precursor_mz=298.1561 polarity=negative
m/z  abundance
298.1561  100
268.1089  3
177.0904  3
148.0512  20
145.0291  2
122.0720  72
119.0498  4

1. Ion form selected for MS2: [M-H]-
2. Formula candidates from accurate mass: C17H21N3O2 (0.0 ppm), C8H23FN7O2P (-0.4 ppm), C9H23ClFN7O (-1.0 ppm), C12H24F3N3S (-3.1 ppm), C11H27Cl2N5 (-3.3 ppm); 11 CHNOPSFCl formulas within 5 ppm
3. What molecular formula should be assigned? C17H21N3O2
4. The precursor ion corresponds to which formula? C17H20N3O2-
5. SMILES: c1c(NC(=O)C(C)Cc2ccc(OC)cc2)n[nH]c1C1CC1
6. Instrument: Orbitrap ID-X
7. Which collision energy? NCE 20/45/60 merged
